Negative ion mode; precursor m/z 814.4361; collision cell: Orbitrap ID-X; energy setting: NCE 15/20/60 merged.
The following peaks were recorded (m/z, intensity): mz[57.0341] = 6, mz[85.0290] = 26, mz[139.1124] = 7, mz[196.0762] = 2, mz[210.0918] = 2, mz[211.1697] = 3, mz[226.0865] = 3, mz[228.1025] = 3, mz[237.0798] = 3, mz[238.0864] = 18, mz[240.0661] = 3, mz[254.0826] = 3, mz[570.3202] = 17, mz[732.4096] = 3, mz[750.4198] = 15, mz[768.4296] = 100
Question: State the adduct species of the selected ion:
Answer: [M+HCOO]-
Question: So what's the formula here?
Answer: C43H63NO11
Question: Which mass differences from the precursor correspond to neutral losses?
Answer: CH2O2 (formic acid from the adduct) to 768.4296
Question: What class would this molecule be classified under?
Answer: Macrolides and analogues / Milbemycins
Question: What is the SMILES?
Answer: COC1CC(OC2C(C)=CCC3CC(CC4(CCC(C)C(C5CCCCC5)O4)O3)OC(=O)C3C=C(C)C(=NO)C4OCC(=CC=CC2C)C34O)OC(C)C1O
Question: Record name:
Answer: selamectin
